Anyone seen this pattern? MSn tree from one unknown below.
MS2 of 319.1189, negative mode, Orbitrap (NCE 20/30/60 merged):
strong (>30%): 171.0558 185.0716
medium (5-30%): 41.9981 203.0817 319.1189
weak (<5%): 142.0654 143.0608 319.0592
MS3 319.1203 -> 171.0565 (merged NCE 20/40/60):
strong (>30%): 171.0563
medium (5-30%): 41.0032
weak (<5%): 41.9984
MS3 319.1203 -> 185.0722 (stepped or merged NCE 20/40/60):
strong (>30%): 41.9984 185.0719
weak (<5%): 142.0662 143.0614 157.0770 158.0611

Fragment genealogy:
C18H15N4O2- -(C8H8N2O)-> C10H7N2O-
C18H15N4O2- -(C7H6N2O)-> C11H9N2O-
- Adduct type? [M-H]-
- Formula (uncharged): C18H16N4O2
- SMILES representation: Cc1cccnc1NC(=O)Cn1cnc(-c2ccccc2)cc1=O
